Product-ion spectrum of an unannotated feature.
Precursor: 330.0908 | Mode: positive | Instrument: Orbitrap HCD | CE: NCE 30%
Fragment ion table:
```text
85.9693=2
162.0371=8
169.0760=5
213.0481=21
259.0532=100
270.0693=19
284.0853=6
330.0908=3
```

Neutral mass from [M+H]+: 330.0908 - 1.0073 = 329.0835 Da.
Of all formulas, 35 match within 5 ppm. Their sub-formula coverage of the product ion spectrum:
C10H14F3N3O6 +0.2 ppm, 96%
C16H15N3O3S +0.3 ppm, 100%
C15H17ClFNO4 +1.5 ppm, 91%
C10H16N7O2PS +3.5 ppm, 96%
C9H18ClFN5O3P +4.7 ppm, 90%
Most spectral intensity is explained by C16H15N3O3S; it sits at +0.3 ppm with RDBE 11.
Annotated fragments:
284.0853 C15H14N3OS+, loss of formic acid (or H2O + CO) (CH2O2)
270.0693 C14H12N3OS+, loss of C2H4O2
213.0481 C12H9N2S+, loss of C4H7NO3
Suggested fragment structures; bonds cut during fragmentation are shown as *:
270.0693 *CNC(=O)c1csc(-c2cc3ccccc3n2C)n1
213.0481 *c1csc(-c2cc3ccccc3n2C)n1
Pretty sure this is COC(=O)CNC(=O)c1csc(-c2cc3ccccc3n2C)n1 - formula checks out as C16H15N3O3S.
